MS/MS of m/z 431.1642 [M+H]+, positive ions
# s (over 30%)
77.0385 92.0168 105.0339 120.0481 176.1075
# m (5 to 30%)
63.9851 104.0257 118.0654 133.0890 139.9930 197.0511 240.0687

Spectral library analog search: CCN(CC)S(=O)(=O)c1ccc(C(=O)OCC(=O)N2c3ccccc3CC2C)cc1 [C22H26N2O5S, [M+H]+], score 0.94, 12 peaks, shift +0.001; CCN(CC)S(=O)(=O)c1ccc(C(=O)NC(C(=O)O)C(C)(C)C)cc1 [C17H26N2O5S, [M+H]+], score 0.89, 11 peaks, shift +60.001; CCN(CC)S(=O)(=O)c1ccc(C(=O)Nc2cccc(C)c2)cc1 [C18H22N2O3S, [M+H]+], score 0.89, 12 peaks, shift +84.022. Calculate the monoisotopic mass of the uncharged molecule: 430.1562. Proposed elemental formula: C22H26N2O5S. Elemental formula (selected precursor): C22H27N2O5S+. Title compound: 2-oxo-2-(1,2,3,4-tetrahydroquinolin-1-yl)ethyl 4-(diethylsulfamoyl)benzoate. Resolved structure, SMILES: CCN(CC)S(=O)(=O)c1ccc(C(=O)OCC(=O)N2CCCc3ccccc32)cc1. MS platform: Bruker timsTOF Pro 2. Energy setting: 60 eV. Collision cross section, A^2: 212.2.
